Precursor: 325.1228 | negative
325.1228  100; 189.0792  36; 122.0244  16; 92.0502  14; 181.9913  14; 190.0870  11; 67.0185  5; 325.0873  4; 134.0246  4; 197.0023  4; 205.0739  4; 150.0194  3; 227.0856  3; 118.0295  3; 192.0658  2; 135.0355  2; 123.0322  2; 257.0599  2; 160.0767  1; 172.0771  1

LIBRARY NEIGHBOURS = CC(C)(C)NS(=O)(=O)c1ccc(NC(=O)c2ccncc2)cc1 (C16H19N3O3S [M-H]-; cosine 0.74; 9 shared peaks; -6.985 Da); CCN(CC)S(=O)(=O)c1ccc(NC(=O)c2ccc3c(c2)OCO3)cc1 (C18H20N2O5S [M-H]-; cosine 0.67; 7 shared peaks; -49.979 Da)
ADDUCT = [M-H]-
CANDIDATE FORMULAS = C15H22N2O4S (+0.1 ppm), C13H16F2N6O2 (-0.6 ppm), C18H19ClN4 (+0.8 ppm), C13H24F2N2OS2 (+0.8 ppm), C13H27O5PS (-4.9 ppm); 28 CHNOPSFCl formulas within 5 ppm
FORMULA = C15H22N2O4S
FRAGMENTS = 189.0792 C11H11NO2-, 181.9913 C7H4NO3S-, 92.0502 C6H6N-
SMILES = CC(C)(C)NS(=O)(=O)c1ccc(NC(=O)C2CCCO2)cc1
INSTRUMENT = Orbitrap ID-X
COLLISION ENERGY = stepped or merged NCE 20/60
